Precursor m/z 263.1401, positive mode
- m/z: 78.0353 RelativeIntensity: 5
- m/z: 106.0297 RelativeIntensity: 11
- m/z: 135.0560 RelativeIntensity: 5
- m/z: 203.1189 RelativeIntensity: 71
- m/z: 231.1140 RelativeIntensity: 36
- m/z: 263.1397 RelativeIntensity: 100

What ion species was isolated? [M+H]+
Formula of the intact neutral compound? C14H18N2O3
Major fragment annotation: 231.1140 C13H15N2O2+; 203.1189 C12H15N2O+; 135.0560 C7H7N2O+; 106.0297 C6H4NO+; 78.0353 C5H4N+
Determine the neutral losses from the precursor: CH4O (methanol) to 231.1140
Inferred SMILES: COC(=O)C1CCN(C(=O)c2ccccn2)CC1C
Instrument: Bruker timsTOF Pro 2
Collision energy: 20 eV
